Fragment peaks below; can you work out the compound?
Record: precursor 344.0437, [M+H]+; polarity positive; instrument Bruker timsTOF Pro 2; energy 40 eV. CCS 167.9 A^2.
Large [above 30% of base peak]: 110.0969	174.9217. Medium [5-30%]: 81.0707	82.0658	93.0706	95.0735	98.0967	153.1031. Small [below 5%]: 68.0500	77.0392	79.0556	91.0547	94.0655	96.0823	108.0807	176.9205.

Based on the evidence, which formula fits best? C13H18BrN3OS. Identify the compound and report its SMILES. O=C(NCc1ccsc1Br)NC1CC12CCNCC2. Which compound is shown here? 3-{6-azaspiro[2.5]octan-1-yl}-1-[(2-bromothiophen-3-yl)methyl]urea.
